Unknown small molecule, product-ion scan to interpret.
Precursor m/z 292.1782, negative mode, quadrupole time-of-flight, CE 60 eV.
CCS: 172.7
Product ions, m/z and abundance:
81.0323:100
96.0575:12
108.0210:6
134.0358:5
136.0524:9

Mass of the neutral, [M-H]- basis: 292.1782 + 1.0073 = 293.1855 Da
Accurate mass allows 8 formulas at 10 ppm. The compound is C14H23N5O2 (+1.0 ppm, 6 rings plus double bonds).
My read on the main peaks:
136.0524 C6H6N3O-, loss of C8H16N2O
134.0358 C6H4N3O-, loss of C8H18N2O
108.0210 C4H2N3O-, loss of C10H20N2O
96.0575 C4H6N3-, loss of C10H16N2O2
Which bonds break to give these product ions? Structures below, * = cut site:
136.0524 *CC(=O)Nc1ccn(C)n1
134.0358 *CCC(=O)Nc1ccn(*)n1
108.0210 *C(=O)Nc1ccn(*)n1
96.0575 *Nc1ccn(C)n1
Assigned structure Cn1ccc(NC(=O)CCNC(=O)NC2CCCCC2)n1; molecular formula C14H23N5O2.
